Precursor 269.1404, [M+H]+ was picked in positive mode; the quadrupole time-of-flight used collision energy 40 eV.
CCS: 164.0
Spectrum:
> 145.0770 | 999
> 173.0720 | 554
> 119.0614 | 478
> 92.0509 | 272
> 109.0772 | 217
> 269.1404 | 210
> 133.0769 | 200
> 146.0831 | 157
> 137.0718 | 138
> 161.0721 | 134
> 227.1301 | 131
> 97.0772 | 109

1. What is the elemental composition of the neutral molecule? C15H16N4O
2. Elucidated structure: Cc1ncn(Cc2cc(=O)n3cccc(C)c3n2)c1C
